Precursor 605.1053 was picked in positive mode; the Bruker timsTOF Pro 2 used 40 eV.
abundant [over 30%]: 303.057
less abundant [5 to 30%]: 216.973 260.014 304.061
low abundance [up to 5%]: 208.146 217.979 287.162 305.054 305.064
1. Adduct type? [2M+H]+
2. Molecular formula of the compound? C12H15ClN2O3S
3. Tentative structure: CS(=O)(=O)c1ccc(Cl)c(C(=O)N2CCNCC2)c1
